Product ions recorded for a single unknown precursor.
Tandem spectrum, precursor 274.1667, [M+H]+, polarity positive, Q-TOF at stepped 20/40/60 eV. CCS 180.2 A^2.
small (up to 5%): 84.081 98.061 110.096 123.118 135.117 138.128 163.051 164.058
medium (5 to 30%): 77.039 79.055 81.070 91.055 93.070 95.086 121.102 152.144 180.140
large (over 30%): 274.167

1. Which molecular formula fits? C14H19N5O
2. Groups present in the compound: amide, nitrile
3. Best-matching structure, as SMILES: O=C(Cn1cnc(C#N)n1)NC1CC1C1CCCCC1
4. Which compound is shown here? 2-(3-cyano-1H-1,2,4-triazol-1-yl)-N-[(1R,2S)-2-cyclohexylcyclopropyl]acetamide
